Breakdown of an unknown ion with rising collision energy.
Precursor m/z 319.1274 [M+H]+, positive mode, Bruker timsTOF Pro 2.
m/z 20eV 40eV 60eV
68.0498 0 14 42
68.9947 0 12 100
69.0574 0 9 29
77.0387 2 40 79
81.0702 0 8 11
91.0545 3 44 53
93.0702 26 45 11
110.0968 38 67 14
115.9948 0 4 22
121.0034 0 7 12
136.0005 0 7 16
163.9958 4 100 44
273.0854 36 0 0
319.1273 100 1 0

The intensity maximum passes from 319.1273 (C14H18F3N2O3+) at low energy to 68.9947 (CF3+) at high energy.
FRAGMENTS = 273.0854 C12H12F3N2O2+, 163.9958 C5HF3NO2+, 136.0005 C4HF3NO+, 121.0034 C5HN2O2+, 115.9948 C4F2NO+, 110.0968 C7H12N+, 93.0702 C7H9+, 91.0545 C7H7+
FORMULA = C14H17F3N2O3
SMILES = CCOC1CC2(CCN(C(=O)c3conc3C(F)(F)F)C2)C1
